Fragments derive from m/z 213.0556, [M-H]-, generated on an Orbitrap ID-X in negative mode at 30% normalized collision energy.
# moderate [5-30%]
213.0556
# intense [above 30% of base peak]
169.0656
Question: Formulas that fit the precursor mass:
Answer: C13H10O3 (-0.5 ppm), C6H10N6OS (-3.8 ppm), C8H13F3OS (-4.9 ppm); 9 CHNOPSFCl formulas within 5 ppm
Question: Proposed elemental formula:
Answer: C13H10O3
Question: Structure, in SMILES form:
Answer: O=C(O)c1ccc(-c2cccc(O)c2)cc1
